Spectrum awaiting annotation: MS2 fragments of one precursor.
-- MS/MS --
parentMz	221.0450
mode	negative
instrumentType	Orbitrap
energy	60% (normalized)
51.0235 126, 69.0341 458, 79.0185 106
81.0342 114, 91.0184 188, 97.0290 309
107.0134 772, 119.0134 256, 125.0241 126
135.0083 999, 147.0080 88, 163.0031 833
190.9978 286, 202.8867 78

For [M-H]- the neutral molecule weighs 221.0450 + 1.0073 = 222.0523.
6 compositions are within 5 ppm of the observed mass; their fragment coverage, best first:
C11H10O5 -2.5 ppm, 98%
C9H12F2O2S -1.5 ppm, 93%
C6H11ClN4O3 +1.4 ppm, 26%
C12H11FOS +3.7 ppm, 21%
Best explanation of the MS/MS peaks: C11H10O5 (-2.5 ppm, RDBE 7).
Subformula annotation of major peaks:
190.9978 C9H3O5-, loss of C2H6
163.0031 C8H3O4-, loss of C3H6O
147.0080 C8H3O3-, loss of C3H6O2
The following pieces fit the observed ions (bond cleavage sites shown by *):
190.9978 *Oc1cc2ccc(=O)oc2c(O*)c1O
What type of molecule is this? Hydroxycoumarins
Matched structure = Isofraxidin, C11H10O5, COc1cc2ccc(=O)oc2c(OC)c1O
